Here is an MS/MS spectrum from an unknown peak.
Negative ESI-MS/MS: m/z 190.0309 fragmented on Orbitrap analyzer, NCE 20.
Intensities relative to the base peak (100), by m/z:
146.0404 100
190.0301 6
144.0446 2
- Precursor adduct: [M-H]-
- what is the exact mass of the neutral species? 191.0383
- Major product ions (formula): 146.0404 C9H5FN-
- Any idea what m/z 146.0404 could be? C9H5FN-
- What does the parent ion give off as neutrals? CO2 (carbon dioxide) to 146.0404
- Elemental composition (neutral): C10H6FNO2
- How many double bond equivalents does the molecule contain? 8
- Proposed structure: c1c(F)cc2ccncc2c1C(=O)O
